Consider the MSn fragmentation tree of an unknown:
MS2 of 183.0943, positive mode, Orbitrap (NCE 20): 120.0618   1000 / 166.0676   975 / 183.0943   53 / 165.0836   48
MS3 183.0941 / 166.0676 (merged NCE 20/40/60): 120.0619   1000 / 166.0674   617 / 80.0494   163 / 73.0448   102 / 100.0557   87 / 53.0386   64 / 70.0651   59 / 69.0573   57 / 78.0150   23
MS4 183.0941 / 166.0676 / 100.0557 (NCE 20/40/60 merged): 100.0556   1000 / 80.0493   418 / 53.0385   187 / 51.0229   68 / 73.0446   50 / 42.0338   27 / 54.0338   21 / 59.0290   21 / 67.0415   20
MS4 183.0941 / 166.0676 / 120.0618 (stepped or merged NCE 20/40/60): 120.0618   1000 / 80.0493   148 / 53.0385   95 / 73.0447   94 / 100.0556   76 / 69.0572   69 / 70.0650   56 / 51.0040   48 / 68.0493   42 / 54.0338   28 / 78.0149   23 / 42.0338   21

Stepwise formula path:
C6H13F2N2O2+, minus H3N gives C6H10F2NO2+, minus CH3FO2 gives C5H7FN+
C6H13F2N2O2+, minus H3N gives C6H10F2NO2+, minus CH2O2 gives C5H8F2N+
adduct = [M+H]+
formula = C6H12F2N2O2
smiles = NCCCC(N)(C(=O)O)C(F)F
name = Eflornithine
